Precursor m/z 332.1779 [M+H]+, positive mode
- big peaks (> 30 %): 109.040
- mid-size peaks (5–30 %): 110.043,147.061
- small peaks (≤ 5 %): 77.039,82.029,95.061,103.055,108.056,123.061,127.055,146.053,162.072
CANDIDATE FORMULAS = C13H25F4N3S (+0.3 ppm), C11H22FN9S (+1.0 ppm), C18H22FN3O2 (+3.1 ppm); 36 CHNOPSFCl formulas within 10 ppm
FORMULA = C18H22FN3O2
FRAGMENTS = 147.061 C10H8F+, 127.055 C10H7+, 109.040 C5H5N2O+
SMILES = Cc1c(C(=O)N2CC(O)CC2c2cccc(F)c2)cnn1C(C)C
INSTRUMENT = Bruker timsTOF Pro 2
COLLISION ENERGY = 60 eV
CCS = 177.3
